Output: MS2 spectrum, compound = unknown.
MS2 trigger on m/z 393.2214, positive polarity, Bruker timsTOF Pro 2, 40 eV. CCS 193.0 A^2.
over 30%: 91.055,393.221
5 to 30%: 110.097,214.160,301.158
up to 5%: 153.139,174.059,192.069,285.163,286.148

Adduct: [M+H]+
Formula: C21H32N2O3S
Smiles: O=S1(=O)CCC(O)(CN2CCC3(CCN(Cc4ccccc4)CC3)C2)CC1
